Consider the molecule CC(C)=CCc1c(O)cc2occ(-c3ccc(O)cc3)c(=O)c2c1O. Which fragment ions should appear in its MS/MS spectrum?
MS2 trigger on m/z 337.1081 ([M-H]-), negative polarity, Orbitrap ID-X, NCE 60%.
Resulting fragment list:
<5%: 209.0598 [C14H9O2-]
5-30%: 133.0288 [C8H5O2-]; 225.0547 [C14H9O3-]; 226.0625 [C14H10O3-]; 237.0548 [C15H9O3-]; 238.0625 [C15H10O3-]; 265.0496 [C16H9O4-]; 307.0601 [C18H11O5-]; 321.0758 [C19H13O5-]; 337.1074 [C20H17O5-]
>30%: 253.0497 [C15H9O4-]; 254.0575 [C15H10O4-]; 281.0446 [C16H9O5-]; 282.0524 [C16H10O5-]; 293.0445
